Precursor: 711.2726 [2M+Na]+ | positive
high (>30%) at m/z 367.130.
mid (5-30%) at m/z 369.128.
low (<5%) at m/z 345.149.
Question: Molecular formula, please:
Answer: C15H24N2O5S
Question: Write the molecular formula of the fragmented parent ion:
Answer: C30H48N4NaO10S2+
Question: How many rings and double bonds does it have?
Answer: 5
Question: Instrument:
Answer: Bruker timsTOF Pro 2
Question: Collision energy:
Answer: 40 eV
Question: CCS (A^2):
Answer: 250.7
